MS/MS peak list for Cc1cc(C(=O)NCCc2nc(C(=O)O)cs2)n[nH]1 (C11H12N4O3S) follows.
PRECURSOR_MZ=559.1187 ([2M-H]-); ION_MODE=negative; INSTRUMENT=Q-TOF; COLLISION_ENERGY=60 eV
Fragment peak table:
>30%:
110.0072, 124.0514, 127.0332
5-30%:
86.0069, 153.9957
<5%:
81.0454, 148.0498
